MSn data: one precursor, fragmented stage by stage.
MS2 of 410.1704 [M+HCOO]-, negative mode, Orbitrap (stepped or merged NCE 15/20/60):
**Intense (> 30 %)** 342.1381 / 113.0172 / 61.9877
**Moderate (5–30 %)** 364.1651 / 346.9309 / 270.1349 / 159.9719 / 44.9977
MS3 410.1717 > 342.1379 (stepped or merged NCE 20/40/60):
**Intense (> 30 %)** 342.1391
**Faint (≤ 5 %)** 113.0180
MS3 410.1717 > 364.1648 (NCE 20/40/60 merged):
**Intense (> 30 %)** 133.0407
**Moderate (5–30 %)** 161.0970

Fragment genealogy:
C22H24N3O5- -(CH2O2)-> C21H22N3O3-
Formula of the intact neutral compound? C21H23N3O3
Structure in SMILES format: O=C(NCCn1cc(-c2ccoc2)cn1)C1(c2ccccc2)CCOCC1
